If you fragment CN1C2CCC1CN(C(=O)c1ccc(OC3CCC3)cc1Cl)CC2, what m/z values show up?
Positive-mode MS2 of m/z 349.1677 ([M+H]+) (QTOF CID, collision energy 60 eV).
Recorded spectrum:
{"mass": [99.0000,126.9948,154.9900], "I": [12.8,12.9,100.0]}
